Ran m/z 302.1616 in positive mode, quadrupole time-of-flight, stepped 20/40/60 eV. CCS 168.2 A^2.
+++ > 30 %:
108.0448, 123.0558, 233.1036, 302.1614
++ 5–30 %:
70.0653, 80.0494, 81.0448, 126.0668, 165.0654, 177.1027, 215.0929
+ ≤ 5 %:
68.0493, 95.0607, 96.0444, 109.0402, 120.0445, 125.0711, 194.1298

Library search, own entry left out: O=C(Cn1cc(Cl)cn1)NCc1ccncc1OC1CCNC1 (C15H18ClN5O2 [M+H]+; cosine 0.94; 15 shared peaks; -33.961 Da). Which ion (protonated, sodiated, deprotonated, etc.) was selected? [M+H]+. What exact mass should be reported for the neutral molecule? 301.1539. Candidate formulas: C15H19N5O2 (+1.5 ppm), C10H22F3N5S (-1.6 ppm), C10H20ClN9 (+4.3 ppm), C10H25FN3O4P (-7.8 ppm); 23 CHNOPSFCl formulas within 10 ppm. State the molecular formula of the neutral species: C15H19N5O2. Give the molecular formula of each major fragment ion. 233.1036 C11H13N4O2+, 123.0558 C6H7N2O+, 108.0448 C6H6NO+. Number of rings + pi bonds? 9. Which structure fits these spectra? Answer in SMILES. O=C(Cn1cccn1)NCc1ccncc1OC1CCNC1. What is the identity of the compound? 2-(1H-pyrazol-1-yl)-N-({3-[(3S)-pyrrolidin-3-yloxy]pyridin-4-yl}methyl)acetamide.
